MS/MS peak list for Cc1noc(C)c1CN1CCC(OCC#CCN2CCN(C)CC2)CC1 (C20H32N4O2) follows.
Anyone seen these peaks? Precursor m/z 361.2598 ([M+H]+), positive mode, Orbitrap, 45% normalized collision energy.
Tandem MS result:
110.0598	100	C6H8NO+
68.0493	52	C4H6N+
84.0806	21	C5H10N+
152.1067	21	C9H14NO+
113.1071	20	C6H13N2+
252.2068	20	C14H26N3O+
169.1334	15	C9H17N2O+
82.0649	10	C5H8N+
